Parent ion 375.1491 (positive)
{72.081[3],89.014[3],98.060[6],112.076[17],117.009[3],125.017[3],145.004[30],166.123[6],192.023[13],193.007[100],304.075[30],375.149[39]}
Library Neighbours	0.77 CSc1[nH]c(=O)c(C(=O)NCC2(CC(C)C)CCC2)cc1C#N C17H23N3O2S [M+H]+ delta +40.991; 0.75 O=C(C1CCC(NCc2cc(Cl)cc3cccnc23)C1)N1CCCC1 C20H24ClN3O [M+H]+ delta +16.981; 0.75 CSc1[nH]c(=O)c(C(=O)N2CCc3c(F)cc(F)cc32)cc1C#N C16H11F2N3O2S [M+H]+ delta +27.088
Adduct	[M+H]+
Formula	C18H22N4O3S
Fragments	304.075 C14H14N3O3S+, 193.007 C8H5N2O2S+, 192.023 C8H6N3OS+, 145.004 C7HN2O2+, 112.076 C6H10NO+
Neutral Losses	C4H9N (pyrrolidine) to 304.075
Smiles	C1CCCN1C(=O)C1CCC(NC(=O)c2cc(C#N)c(SC)[nH]c2=O)C1
Instrument	Bruker timsTOF Pro 2
Collision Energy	20/40/60 eV combined
Ccs	196.0
